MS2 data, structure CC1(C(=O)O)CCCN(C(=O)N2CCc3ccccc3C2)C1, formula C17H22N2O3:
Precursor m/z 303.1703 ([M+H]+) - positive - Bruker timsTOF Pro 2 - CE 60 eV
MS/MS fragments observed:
- high [30-100%]: 115.0548 116.0523 142.0659
- mid [5-30%]: 91.0550 105.0706 117.0705 140.0501 160.0761
- low [0-5%]: 79.0555 89.0395 98.0973 145.0528
Ion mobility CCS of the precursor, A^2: 170.2
